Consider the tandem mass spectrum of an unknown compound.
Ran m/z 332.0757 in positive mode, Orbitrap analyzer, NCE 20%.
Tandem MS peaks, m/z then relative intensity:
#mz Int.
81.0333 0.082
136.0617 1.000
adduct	[M+H]+
neutral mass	331.0682
precursor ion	C10H15N5O6P+
fragments	136.0617 C5H6N5+; 81.0333 C5H5O+
diagnostic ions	136.0617 = protonated adenine
formula	C10H14N5O6P
rdbe	7
class	Nucleosides, nucleotides, and analogues > Purine nucleotides > Purine deoxyribonucleotides
np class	Carbohydrates > Nucleosides > Purine nucleos(t)ides
groups	alcohol; phosphate; imidazole; pyrimidine
smiles	OC1CC(n2cnc3c(N)ncnc32)OC1COP(=O)(O)O
